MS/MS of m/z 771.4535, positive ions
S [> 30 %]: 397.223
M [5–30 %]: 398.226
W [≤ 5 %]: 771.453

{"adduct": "[2M+Na]+", "formula": "C20H30N4O3", "instrument": "Bruker timsTOF Pro 2", "collision_energy": "20 eV", "ccs": "284.2"}
